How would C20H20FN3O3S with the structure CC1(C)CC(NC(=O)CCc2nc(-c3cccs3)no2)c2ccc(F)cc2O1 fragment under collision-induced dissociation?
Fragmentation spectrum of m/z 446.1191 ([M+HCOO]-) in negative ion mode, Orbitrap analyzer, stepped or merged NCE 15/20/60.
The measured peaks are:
400.1134	100
344.0511	9
192.0461	4
177.0717	2
149.0402	4
138.0355	54
136.0198	9
111.0246	7
44.9978	34
41.9981	13
